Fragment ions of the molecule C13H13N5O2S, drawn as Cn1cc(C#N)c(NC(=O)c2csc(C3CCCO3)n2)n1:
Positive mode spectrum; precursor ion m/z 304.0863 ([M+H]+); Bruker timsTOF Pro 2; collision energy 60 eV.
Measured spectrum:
s [30-100%]: 111.986, 71.050
m [5-30%]: 182.033, 149.049, 136.021, 123.014, 109.012, 98.008, 83.991, 78.035
w [0-5%]: 152.014, 136.025, 126.037
CCS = 169.7
